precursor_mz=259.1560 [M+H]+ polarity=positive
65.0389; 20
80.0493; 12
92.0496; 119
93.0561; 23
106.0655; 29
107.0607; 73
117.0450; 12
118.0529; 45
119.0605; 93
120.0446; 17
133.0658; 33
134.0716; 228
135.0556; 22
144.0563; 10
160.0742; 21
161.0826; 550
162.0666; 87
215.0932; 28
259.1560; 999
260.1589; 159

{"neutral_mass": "258.1481", "candidate_formulas": "C11H19FN4O2 (-1.9 ppm), C14H18N4O (+2.6 ppm), C9H18F4N4 (+7.6 ppm); 10 CHNOPSFCl formulas within 10 ppm", "formula": "C14H18N4O", "fragments": "161.0826 C8H9N4+, 92.0496 C6H6N+", "smiles": "CCC(CC)C(=O)Nc1ccc(-c2nnc[nH]2)cc1", "instrument": "Bruker timsTOF Pro 2", "collision_energy": "stepped 20/40/60 eV", "ccs": "170.6"}
